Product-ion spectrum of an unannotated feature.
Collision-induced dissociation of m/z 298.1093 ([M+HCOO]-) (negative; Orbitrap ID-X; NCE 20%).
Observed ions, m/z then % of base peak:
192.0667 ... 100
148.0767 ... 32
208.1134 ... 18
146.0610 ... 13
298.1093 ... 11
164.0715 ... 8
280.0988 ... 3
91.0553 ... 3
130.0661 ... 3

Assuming [M+HCOO]-, subtracting the adduct gives 298.1093 - 44.9982 = 253.1111 Da for the neutral.
Tolerance 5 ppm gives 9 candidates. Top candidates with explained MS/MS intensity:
C9H15N7S +0.5 ppm, 90%
C13H16FNO3 -1.3 ppm, 90%
C7H17FN5O2P +2.8 ppm, 100%
C16H15NO2 +3.2 ppm, 100%
C6H13F2N7O2 +4.8 ppm, 100%
Result: C16H15NO2 (+3.2 ppm, RDBE 10). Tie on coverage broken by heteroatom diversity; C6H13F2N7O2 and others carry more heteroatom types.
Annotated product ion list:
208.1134 C15H14N-, loss of C2H2O4
164.0715 C9H10NO2-, loss of C8H6O2
148.0767 C9H10NO-, loss of C8H6O3
146.0610 C9H8NO-, loss of C8H8O3
Pieces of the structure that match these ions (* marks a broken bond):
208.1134 *CNC(c1ccccc1)C(*)c1ccccc1
148.0767 *C(=O)CNC(*)c1ccccc1
146.0610 *C(=O)CNC(*)c1ccccc1
Everything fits O=C1CNC(c2ccccc2)C(c2ccccc2)O1, a C16H15NO2 molecule.
